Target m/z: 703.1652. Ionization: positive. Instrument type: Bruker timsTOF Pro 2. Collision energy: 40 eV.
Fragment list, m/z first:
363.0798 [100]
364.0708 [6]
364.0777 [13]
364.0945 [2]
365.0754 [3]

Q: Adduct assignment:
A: [2M+Na]+
Q: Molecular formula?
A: C15H17FN2O4S
